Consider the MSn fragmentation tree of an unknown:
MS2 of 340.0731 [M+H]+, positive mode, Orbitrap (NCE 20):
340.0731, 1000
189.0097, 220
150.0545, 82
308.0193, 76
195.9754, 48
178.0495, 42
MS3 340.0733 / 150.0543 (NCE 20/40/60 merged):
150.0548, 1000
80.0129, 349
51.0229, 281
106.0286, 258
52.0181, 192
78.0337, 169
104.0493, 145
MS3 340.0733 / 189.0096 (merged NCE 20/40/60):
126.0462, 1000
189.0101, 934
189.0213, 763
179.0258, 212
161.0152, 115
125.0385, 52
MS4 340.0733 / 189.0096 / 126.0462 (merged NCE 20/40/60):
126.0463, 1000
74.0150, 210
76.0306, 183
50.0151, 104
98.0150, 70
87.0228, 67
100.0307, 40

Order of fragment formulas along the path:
C19H15ClNO3+, minus C11H7ClO gives C8H8NO2+
C19H15ClNO3+, minus C8H9NO2 gives C11H6ClO+, minus CClO gives C10H6+
Which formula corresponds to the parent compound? C19H14ClNO3. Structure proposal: O=C(Nc1ccc2c(c1)OCCO2)c1cccc2c(Cl)cccc12.
